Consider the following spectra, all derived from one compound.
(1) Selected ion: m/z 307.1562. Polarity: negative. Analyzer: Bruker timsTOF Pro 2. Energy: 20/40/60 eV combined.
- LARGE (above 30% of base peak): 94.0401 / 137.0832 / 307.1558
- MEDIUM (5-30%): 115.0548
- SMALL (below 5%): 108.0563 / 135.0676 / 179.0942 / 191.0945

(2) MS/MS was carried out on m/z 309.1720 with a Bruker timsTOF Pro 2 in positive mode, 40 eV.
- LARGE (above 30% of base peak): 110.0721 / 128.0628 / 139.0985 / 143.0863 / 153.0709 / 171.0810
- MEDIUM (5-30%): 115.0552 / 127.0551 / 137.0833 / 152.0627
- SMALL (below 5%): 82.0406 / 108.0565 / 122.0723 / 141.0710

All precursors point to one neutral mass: 308.1635 from 307.1562 as [M-H]-; 308.1647 from 309.1720 as [M+H]+.
{"formula": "C18H20N4O", "fragments": "from the [M-H]- precursor, 137.0832 C6H9N4-; 135.0676 C6H7N4-; 115.0548 C9H7-; 108.0563 C5H6N3-; 94.0401 C4H4N3-", "smiles": "O=C(C1CC12CCc1ccccc12)N1CCC(c2nnc[nH]2)C1", "name": "3-[1-({2',3'-dihydrospiro[cyclopropane-1,1'-inden]-3-yl}carbonyl)pyrrolidin-3-yl]-4H-1,2,4-triazole"}
